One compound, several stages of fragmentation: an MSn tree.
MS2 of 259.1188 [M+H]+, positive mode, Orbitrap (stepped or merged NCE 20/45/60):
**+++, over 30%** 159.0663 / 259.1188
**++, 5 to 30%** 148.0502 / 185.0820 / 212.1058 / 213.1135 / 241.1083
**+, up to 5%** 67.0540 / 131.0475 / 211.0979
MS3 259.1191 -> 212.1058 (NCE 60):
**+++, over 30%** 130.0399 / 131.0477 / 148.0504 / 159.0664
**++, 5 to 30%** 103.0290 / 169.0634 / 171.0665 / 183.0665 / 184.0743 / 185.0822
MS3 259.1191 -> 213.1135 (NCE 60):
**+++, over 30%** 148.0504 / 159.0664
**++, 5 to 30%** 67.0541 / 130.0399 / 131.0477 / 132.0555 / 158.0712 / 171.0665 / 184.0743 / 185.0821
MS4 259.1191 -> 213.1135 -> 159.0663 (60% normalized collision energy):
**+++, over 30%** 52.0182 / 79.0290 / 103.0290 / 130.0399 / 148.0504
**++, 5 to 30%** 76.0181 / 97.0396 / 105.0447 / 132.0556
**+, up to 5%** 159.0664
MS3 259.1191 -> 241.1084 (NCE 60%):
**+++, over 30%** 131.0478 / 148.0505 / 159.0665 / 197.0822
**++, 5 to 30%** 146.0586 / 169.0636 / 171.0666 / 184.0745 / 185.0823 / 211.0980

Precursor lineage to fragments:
C13H15N4O2+ -(CH3O2)-> C12H12N4+
C13H15N4O2+ -(CH2O2)-> C12H13N4+ -(C4H6)-> C8H7N4+
C13H15N4O2+ -(H2O)-> C13H13N4O+
What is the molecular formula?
C13H14N4O2
Inferred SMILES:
O=C(O)C1CCN(c2ccc3nccnc3n2)CC1
